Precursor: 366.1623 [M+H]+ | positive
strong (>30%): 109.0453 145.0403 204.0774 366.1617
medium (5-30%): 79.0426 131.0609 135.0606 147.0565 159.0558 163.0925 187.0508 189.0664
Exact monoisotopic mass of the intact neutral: 365.1540
Formulas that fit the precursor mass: C16H23F4N3S (+0.4 ppm), C21H20FN3O2 (+2.9 ppm), C11H26F2N3O6P (+6.3 ppm), C15H25F2N3O3S (-9.4 ppm); 68 CHNOPSFCl formulas within 10 ppm
What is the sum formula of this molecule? C21H20FN3O2
Substructure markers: 109.0453 = fluorobenzyl
Functional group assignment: amide; benzene ring; pyridine; aryl fluoride
Q: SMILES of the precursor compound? Cc1onc(-c2cccnc2)c1C(=O)NCC1(Cc2ccc(F)cc2)CC1
Which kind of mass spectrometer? Bruker timsTOF Pro 2
CE: 40 eV
Collision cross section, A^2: 181.3
